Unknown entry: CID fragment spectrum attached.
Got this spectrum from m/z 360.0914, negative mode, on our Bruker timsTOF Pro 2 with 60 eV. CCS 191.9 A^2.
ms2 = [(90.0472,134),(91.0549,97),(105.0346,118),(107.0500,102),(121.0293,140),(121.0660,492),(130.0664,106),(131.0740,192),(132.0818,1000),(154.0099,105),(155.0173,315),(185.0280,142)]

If [M-H]- is correct, the neutral compound is 360.0914 + 1.0073 = 361.0987 Da.
Mass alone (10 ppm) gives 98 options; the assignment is C18H19NO5S, error +0.8 ppm, RDBE 10.
Fragments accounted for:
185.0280 C8H9O3S-, loss of C10H9NO2
155.0173 C7H7O2S-, loss of C11H11NO3
154.0099 C7H6O2S-, loss of C11H12NO3
132.0818 C9H10N-, loss of C9H8O5S
131.0740 C9H9N-, loss of C9H9O5S
130.0664 C9H8N-, loss of C9H10O5S
121.0660 C8H9O-, loss of C10H9NO4S
105.0346 C7H5O-, loss of C11H13NO4S
90.0472 C7H6-, loss of C11H12NO5S
Likely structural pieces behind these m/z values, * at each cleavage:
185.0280 *S(=O)(=O)c1ccc(COC)cc1
155.0173 *Cc1ccc(S(*)(=O)=O)cc1
154.0099 *Cc1ccc(S(*)(=O)=O)cc1
132.0818 *Nc1ccc(C2CC2*)cc1
Structure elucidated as COCc1ccc(S(=O)(=O)Nc2ccc(C3CC3C(=O)O)cc2)cc1; its formula is C18H19NO5S.
